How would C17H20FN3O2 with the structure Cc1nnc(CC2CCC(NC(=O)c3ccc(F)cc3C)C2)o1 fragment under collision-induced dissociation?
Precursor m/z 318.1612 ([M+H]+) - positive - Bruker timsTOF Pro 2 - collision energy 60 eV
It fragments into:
strong (>30%): 109.0450 [C7H6F+] 137.0404 [C8H6FO+]
medium (5-30%): 83.0294
